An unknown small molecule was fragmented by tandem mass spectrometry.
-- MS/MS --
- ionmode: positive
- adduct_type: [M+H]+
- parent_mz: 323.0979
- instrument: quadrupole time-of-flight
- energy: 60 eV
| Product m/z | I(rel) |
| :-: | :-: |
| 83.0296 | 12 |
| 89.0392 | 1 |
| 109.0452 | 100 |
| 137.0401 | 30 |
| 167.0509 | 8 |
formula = C14H15FN4O2S
rdbe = 9
smiles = COC(=O)c1cc(F)ccc1CSc1nnc(N)n1C1CC1
